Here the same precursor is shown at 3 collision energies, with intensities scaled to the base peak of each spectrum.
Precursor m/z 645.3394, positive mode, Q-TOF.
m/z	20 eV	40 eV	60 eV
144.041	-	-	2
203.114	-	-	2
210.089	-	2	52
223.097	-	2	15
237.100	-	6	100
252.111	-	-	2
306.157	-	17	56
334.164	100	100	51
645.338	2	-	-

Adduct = [2M+Na]+
Fragments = 334.164 C17H21N5NaO+, 210.089 C12H13NNaO+
Formula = C17H21N5O
Smiles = O=C(NC1(c2nnn(CC3CC3)n2)CCCC1)c1ccccc1
